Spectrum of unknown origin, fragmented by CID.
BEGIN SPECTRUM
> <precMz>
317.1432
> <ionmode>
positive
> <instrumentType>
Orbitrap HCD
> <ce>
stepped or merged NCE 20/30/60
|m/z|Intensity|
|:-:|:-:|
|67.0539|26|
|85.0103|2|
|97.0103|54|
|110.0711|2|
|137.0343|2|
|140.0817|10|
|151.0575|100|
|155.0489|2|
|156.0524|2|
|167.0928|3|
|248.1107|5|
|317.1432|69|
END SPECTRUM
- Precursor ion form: [M+H]+
- What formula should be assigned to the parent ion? C16H21N4OS+
- formula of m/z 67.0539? C5H7+
- What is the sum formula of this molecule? C16H20N4OS
- Top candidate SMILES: n1cnn(CC2CN(C(=O)C3(c4cccs4)CCCC3)C2)c1
